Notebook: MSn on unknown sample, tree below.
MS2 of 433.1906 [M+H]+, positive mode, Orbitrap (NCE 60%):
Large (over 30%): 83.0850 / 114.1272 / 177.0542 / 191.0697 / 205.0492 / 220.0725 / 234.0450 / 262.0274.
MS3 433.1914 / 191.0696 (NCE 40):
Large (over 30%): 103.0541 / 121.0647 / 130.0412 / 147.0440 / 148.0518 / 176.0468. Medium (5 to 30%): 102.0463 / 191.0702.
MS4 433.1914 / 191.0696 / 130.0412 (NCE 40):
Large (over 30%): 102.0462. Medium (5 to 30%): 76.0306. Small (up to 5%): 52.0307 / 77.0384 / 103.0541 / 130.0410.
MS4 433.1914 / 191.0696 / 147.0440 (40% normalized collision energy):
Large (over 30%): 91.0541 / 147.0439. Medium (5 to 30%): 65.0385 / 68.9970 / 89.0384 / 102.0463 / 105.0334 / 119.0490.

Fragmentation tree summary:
C21H29N4O4S+, minus C10H18N4OS gives C11H11O3+, minus C2H5O2 gives C9H6O+
C21H29N4O4S+, minus C10H18N4OS gives C11H11O3+, minus C2H4O gives C9H7O2+
Formula	C21H28N4O4S
Name	5-[[cyclohexyl(methyl)amino](2,3,4-trimethoxyphenyl)methyl][1,3]thiazolo[3,2-b][1,2,4]triazol-6-ol
Smiles	COc1ccc(C(c2sc3ncnn3c2O)N(C)C2CCCCC2)c(OC)c1OC
